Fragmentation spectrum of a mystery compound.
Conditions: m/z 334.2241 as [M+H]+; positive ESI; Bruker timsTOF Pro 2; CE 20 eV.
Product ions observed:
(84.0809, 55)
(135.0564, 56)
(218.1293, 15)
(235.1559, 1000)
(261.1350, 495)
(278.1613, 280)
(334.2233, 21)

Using [M+H]+, the arithmetic 334.2241 - 1.0073 gives 333.2168 Da for M.
There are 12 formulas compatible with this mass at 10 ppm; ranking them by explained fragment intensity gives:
C17H27N5O2 +1.0 ppm, 100%
C12H28ClN9 +3.6 ppm, 100%
C15H32N3O3P -3.9 ppm, 99%
C16H32ClN3O2 -4.4 ppm, 99%
C15H26F3N5 +8.4 ppm, 97%
The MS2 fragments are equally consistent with C17H27N5O2 and with C12H28ClN9; C17H27N5O2 is the formula (+1.0 ppm, RDBE 7).
Fragment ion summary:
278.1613 C13H20N5O2+, loss of butene (C4H8)
261.1350 C13H17N4O2+, loss of C4H11N
235.1559 C12H19N4O+, loss of C5H9NO
135.0564 C7H7N2O+, loss of C10H21N3O
84.0809 C5H10N+, loss of C12H18N4O2; tetrahydropyridinium (piperidine type)
Substructure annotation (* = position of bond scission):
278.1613 *NC(=O)N1CCC(NC(=O)c2cncnc2CC)CC1
261.1350 *C(=O)N1CCC(NC(=O)c2cncnc2CC)CC1
235.1559 *N1CCC(NC(=O)c2cncnc2CC)CC1
135.0564 *C(=O)c1cncnc1CC
What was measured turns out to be CCc1ncncc1C(=O)NC1CCN(C(=O)NC(C)(C)C)CC1, i.e. C17H27N5O2.
